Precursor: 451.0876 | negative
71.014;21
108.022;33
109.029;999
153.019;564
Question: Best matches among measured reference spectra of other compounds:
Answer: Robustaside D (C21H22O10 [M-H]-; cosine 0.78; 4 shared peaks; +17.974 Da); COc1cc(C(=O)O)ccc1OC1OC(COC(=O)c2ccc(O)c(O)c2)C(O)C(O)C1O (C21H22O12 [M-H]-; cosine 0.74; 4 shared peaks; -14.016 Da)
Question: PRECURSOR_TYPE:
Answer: [M-H]-
Question: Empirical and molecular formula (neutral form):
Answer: C20H20O12
Question: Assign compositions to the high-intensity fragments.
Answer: 153.019 C7H5O4-, 109.029 C6H5O2-, 108.022 C6H4O2-
Question: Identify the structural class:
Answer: Benzene and substituted derivatives / Benzoic acids and derivatives
Question: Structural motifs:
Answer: ester, phenol, alcohol, glycoside, benzene ring
Question: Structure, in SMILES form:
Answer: O=C(OCC1OC(OC(=O)c2ccc(O)c(O)c2)C(O)C(O)C1O)c1ccc(O)c(O)c1
Question: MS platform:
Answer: Orbitrap ID-X
Question: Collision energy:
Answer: NCE 60%
